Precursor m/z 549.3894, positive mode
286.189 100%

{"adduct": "[2M+Na]+", "formula": "C15H25N3O", "fragments": "286.189 C15H25N3NaO+", "instrument": "Bruker timsTOF Pro 2", "collision_energy": "20 eV", "ccs": "247.2"}
